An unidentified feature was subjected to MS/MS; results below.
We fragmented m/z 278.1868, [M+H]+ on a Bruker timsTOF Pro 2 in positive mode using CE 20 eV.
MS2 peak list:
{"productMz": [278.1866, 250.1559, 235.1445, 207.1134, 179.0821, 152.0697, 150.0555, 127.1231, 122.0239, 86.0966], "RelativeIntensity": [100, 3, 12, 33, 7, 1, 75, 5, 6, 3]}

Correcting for [M+H]+, the parent compound comes out at 278.1868 - 1.0073 = 277.1795 Da.
Mass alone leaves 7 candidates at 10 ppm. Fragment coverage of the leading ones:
C8H23N9S -0.7 ppm, 95%
C15H23N3O2 +1.8 ppm, 99%
C10H24ClN7 +4.9 ppm, 15%
Unlike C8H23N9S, C15H23N3O2 can explain m/z 122.0239, namely as C6H4NO2+.
C15H23N3O2 explains the most fragment signal, so it is taken as the formula (+1.8 ppm, 6 rings plus double bonds).
Can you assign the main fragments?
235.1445 C13H19N2O2+, loss of C2H5N
207.1134 C11H15N2O2+, loss of C4H9N
179.0821 C9H11N2O2+, loss of C6H13N
150.0555 C8H8NO2+, loss of C7H16N2
122.0239 C6H4NO2+, loss of C9H20N2
The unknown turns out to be 1-(2-ethoxypyridine-3-carbonyl)-4-ethyl-1,4-diazepane; its formula is C15H23N3O2 and its SMILES is CCOc1ncccc1C(=O)N1CCCN(CC)CC1.
